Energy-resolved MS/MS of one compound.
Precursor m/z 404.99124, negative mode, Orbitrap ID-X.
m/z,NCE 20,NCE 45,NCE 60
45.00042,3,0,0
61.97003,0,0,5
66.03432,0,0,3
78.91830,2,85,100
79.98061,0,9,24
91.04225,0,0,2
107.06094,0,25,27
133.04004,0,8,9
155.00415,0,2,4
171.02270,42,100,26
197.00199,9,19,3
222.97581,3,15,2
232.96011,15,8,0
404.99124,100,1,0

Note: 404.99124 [C17H14BrN2O3S-] is the top peak at low CE, replaced by 78.91830 [Br-] once the energy is high.
1. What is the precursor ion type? [M-H]-
2. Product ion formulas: 222.97581 C10H8BrO-, 197.00199 C7H5N2O3S-, 171.02270 C6H7N2O2S-, 79.98061 H2NO2S-, 78.91830 Br-
3. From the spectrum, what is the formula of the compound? C17H15BrN2O3S
4. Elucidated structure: NS(=O)(=O)c1cccc(NC(=O)C2C3Cc4c(Br)cccc4C32)c1
